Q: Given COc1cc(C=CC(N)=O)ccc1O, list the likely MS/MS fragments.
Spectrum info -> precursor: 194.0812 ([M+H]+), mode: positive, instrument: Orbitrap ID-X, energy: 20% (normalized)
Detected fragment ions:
strong (>30%): 177.055 [C10H9O3+]
medium (5-30%): 145.028 [C9H5O2+] 194.081 [C10H12NO3+]
